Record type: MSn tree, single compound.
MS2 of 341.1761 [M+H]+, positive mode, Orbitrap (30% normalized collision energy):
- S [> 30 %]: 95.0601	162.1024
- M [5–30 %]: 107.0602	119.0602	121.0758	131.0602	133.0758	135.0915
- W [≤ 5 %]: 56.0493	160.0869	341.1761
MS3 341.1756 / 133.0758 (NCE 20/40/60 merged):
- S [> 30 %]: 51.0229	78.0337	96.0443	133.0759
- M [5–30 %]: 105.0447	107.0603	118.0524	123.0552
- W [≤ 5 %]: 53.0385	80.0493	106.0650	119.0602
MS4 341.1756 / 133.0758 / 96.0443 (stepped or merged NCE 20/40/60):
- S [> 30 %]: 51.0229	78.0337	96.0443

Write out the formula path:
C22H21N4+, minus C14H12N2 gives C8H9N2+
FORMULA	C22H20N4
SMILES	c1ccc(N2CCN(N=C3c4ccccc4-c4ccccc43)CC2)nc1
